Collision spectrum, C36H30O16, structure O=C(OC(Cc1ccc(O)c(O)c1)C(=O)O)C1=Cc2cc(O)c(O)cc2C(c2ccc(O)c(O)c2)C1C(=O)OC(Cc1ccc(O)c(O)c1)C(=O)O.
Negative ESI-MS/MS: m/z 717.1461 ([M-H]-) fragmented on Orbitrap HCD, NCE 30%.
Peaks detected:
{109.0293, 12%} [C6H5O2-] {197.0453, 17%} [C9H9O5-] {243.0295, 16%} [C13H7O5-] {321.0771, 11%} {339.0507, 100%} [C18H11O7-] {353.0666, 29%} [C19H13O7-] {365.0663, 49%} [C20H13O7-] {475.1036, 25%} [C26H19O9-]
